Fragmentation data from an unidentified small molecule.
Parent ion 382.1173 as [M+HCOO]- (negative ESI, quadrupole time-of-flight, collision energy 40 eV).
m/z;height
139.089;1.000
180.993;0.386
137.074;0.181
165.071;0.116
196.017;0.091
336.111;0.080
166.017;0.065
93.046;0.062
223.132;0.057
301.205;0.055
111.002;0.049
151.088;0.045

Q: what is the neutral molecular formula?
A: C16H20ClN3O3
Q: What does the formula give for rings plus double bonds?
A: 8
Q: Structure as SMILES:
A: COc1ccc(Cl)cc1CNC(=O)N1CCCC2C(=O)NCC21
Q: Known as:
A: (4aR,7aS)-N-[(5-chloro-2-methoxyphenyl)methyl]-5-oxo-octahydro-1H-pyrrolo[3,4-b]pyridine-1-carboxamide
